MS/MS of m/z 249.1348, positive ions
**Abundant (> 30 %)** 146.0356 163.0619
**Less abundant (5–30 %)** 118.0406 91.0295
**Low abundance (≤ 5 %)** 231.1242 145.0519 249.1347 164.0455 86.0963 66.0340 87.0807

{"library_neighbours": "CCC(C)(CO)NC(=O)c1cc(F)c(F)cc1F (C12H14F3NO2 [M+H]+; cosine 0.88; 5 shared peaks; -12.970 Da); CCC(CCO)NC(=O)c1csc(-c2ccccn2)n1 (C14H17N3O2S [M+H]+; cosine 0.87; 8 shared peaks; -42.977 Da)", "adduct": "[M+H]+", "formula": "C12H16N4O2", "fragments": "231.1242 C12H15N4O+, 163.0619 C7H7N4O+, 146.0356 C7H4N3O+, 145.0519 C7H5N4+, 118.0406 C6H4N3+", "smiles": "CC(O)C(C)(C)NC(=O)c1cn2cccnc2n1", "instrument": "Bruker timsTOF Pro 2", "collision_energy": "stepped 20/40/60 eV", "ccs": "157.8"}
